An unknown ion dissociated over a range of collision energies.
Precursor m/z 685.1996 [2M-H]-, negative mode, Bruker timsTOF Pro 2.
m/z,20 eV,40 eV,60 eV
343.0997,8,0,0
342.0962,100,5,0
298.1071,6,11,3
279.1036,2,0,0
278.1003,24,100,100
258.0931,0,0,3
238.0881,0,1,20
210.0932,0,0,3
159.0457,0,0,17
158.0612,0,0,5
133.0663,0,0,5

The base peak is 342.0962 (C16H15F3NO4-) when the collision energy is low and 278.1003 (C15H14F2NO2-) when it is high.
- Which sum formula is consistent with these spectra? C16H16F3NO4
- SMILES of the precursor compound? O=C(C1CCOc2ccccc21)N1CCC(C(=O)O)(C(F)(F)F)C1
- Chemical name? 1-(3,4-dihydro-2H-1-benzopyran-4-carbonyl)-3-(trifluoromethyl)pyrrolidine-3-carboxylic acid
